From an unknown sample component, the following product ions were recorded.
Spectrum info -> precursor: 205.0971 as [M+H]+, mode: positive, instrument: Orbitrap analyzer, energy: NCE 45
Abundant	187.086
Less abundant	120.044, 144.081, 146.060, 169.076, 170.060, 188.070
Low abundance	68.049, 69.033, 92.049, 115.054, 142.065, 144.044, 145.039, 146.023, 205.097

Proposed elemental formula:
C11H12N2O2
Give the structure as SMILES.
OCCCc1nc(O)c2ccccc2n1
Name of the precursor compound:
Pegamine
